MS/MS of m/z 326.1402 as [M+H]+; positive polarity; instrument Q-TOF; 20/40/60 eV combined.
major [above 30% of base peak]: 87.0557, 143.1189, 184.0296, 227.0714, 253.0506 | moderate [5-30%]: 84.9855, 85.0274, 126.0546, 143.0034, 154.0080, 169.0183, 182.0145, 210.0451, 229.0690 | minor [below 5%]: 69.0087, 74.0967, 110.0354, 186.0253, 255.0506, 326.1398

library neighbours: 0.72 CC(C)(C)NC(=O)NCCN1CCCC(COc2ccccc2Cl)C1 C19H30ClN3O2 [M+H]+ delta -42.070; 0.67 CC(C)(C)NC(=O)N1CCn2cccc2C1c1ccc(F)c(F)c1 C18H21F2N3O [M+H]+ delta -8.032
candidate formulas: C12H25ClN3O3P (+2.2 ppm), C13H21F2NO6 (-2.4 ppm), C12H19N7O2S (+2.6 ppm); 44 CHNOPSFCl formulas within 10 ppm
formula: C12H19N7O2S
precursor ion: C12H20N7O2S+
smiles: Cc1nn2c(SCCNC(=O)NC(C)(C)C)nnc2nc1O
